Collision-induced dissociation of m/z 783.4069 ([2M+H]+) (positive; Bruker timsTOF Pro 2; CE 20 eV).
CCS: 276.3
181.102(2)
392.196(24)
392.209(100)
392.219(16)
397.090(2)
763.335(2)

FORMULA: C22H25N5O2
PRECURSOR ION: C44H51N10O4+
RDBE: 13
GROUPS: amide, methoxy, benzene ring, pyridine, pyrrolidine
SMILES: COC1CC(c2nc(C3CC3)n[nH]2)N(C(=O)c2cc3cc(C)ccc3nc2C)C1
